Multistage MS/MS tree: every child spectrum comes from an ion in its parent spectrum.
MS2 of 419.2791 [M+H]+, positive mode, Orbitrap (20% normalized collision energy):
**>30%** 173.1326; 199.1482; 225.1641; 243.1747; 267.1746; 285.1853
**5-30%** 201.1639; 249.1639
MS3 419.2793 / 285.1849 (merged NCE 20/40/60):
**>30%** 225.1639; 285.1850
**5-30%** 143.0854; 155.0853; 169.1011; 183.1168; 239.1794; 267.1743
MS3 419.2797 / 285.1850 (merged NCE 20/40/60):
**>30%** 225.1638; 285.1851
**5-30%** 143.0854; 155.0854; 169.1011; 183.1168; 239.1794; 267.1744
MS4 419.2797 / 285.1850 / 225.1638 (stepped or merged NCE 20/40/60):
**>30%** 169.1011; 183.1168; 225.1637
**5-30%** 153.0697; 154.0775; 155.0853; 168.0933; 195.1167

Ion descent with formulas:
C25H39O5+, minus C6H14O3 gives C19H25O2+, minus C2H4O2 gives C17H21+
{"formula": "C25H38O5", "name": "simvastatin", "smiles": "CCC(C)(C)C(=O)OC1CC(C)C=C2C=CC(C)C(CCC3CC(O)CC(=O)O3)C21"}
